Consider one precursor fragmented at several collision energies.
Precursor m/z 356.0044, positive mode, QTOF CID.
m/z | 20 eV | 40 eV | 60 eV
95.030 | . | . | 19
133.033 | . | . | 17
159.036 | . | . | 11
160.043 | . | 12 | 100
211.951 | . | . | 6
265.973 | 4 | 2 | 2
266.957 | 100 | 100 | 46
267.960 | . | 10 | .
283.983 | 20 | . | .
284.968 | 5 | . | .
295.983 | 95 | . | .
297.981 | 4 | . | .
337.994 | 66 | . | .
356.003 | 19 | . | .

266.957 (C10H5BrFN2O+) rules the low-energy spectrum, and 160.043 (C9H5FN2+) rules the high-energy one.
ADDUCT: [M+H]+
FORMULA: C13H11BrFN3O3
SMILES: O=C(O)CCNC(=O)c1nn(-c2ccc(F)cc2)cc1Br
